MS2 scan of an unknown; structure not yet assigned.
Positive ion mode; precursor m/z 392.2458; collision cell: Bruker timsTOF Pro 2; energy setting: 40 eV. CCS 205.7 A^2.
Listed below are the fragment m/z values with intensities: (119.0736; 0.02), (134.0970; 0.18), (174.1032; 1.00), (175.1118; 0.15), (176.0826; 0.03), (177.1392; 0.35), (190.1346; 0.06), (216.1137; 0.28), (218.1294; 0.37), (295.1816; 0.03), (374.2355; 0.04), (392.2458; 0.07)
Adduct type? [M+H]+
Formula: C23H29N5O
Tentative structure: c1ccc(N2CCN(C(=O)CCc3c(C)nc4cc(C)nn4c3C)CC2)c(C)c1
